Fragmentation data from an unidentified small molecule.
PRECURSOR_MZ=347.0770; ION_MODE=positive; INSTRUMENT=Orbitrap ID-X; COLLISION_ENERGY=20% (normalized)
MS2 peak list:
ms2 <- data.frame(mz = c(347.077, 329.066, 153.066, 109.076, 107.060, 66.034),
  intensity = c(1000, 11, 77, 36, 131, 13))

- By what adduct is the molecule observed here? [M+H]+
- Deduce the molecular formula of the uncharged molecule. C16H12F2N4OS
- Structure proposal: Cc1ncnc(C(=O)Nc2nc(-c3ccc(F)cc3F)cs2)c1C
- Name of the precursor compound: N-[4-(2,4-Difluorophenyl)-1,3-thiazol-2-yl]-5,6-dimethylpyrimidine-4-carboxamide
